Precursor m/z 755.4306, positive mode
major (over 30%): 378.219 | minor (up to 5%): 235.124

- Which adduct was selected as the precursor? [2M+H]+
- What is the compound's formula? C20H28FN3O3
- Compound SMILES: CCN1CCN(c2ccc(C(=O)N3CCC(C(=O)OC)CC3)cc2F)CC1
- Can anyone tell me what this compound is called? methyl 1-[4-(4-ethylpiperazin-1-yl)-3-fluorobenzoyl]piperidine-4-carboxylate
- MS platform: Bruker timsTOF Pro 2
- Collision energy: stepped 20/40/60 eV
- Collision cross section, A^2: 292.0
